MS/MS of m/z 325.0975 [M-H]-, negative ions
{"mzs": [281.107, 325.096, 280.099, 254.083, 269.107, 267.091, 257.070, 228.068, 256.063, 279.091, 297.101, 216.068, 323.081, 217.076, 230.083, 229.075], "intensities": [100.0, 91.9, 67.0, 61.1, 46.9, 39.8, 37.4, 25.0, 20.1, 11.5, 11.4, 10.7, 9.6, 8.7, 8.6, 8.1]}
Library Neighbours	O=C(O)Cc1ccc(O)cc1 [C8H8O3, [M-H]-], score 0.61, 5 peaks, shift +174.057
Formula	C21H14N2O2
Groups	phenol; nitrile; benzene ring; indole
Smiles	N#Cc1c[nH]c2ccc(-c3ccc(-c4c(O)cccc4O)cc3)cc12
Instrument	Orbitrap ID-X
Collision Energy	NCE 60
